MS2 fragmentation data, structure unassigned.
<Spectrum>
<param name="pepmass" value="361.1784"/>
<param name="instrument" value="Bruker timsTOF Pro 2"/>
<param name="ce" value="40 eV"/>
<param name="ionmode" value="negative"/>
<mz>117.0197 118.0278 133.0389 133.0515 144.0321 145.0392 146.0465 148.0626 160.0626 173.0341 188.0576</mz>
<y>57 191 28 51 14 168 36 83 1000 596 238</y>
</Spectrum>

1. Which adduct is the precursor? [M-H]-
2. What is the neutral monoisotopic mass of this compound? 362.1855
3. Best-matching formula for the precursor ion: C20H21N6O-
4. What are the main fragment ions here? 188.0576 C8H6N5O-; 173.0341 C7H3N5O-; 160.0626 C7H6N5-; 148.0626 C6H6N5-; 117.0197 C5HN4-
5. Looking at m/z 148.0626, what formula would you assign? C6H6N5-
6. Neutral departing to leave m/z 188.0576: C12H15N
7. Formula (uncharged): C20H22N6O
8. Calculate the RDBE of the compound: 13
9. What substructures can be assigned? amide, benzene ring, imidazole, pyrimidine
10. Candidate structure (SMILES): c12[nH]cnc1ncnc2N(C)CC(=O)N1CC=C(c2ccccc2C)CC1
